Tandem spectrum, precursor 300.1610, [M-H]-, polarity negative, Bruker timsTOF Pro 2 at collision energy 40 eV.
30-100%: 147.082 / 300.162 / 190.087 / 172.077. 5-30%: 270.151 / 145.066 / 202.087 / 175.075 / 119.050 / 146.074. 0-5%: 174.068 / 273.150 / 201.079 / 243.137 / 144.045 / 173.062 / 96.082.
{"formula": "C18H23NO3", "smiles": "O=C(NC1CC12CCOCC2)c1ccc2c(c1O)CCCC2"}
